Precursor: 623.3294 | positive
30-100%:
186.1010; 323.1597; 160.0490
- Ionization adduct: [2M+Na]+
- Elemental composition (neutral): C15H20N6O
- Proposed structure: Cc1cc(NC(=O)N2CCN(c3ccccn3)CC2)nn1C
- Which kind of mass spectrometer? Bruker timsTOF Pro 2
- Energy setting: 40 eV
- CCS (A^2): 264.7
